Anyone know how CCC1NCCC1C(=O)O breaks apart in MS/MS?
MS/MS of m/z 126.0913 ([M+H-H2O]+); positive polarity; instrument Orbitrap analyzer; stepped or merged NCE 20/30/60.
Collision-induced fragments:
41.0384 (28, C3H5+), 42.0336 (2, C2H4N+), 55.0540 (4, C4H7+), 56.0492 (2, C3H6N+), 58.0648 (15, C3H8N+), 69.0331 (83, C4H5O+), 70.0647 (3, C4H8N+), 98.0596 (4, C5H8NO+), 98.0960 (17, C6H12N+), 126.0909 (100, C7H12NO+)
